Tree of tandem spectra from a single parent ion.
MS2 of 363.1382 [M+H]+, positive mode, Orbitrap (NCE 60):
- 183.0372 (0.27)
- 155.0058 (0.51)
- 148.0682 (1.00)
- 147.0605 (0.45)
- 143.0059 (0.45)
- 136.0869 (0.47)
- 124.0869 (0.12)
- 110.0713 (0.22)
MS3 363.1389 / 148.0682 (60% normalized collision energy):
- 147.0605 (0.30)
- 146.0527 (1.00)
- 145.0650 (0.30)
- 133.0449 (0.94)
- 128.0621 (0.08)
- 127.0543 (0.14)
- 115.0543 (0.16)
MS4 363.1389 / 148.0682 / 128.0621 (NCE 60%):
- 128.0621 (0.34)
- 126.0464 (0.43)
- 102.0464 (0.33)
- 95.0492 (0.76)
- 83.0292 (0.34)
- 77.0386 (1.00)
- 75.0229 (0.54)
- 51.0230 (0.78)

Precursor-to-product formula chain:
C18H21ClFN4O+, minus C8H12ClN4O gives C10H9F+, minus FH gives C10H8+
- Based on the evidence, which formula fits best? C18H20ClFN4O
- Compound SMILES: C1CC1(CNC(=O)C1CCc2nnc(C)n2C1)c1ccc(F)cc1Cl
